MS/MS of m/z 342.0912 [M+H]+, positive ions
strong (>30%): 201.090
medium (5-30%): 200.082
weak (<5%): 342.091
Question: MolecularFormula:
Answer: C17H15N3O3S
Question: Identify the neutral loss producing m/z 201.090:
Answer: C6H5O2S
Question: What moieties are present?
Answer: aniline nitrogen; sulfonamide; benzene ring
Question: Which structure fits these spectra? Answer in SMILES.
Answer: Cn1nc(-c2ccccc2NS(=O)(=O)c2ccccc2)ccc1=O
Question: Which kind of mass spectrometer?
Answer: Orbitrap ID-X
Question: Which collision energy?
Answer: NCE 30%
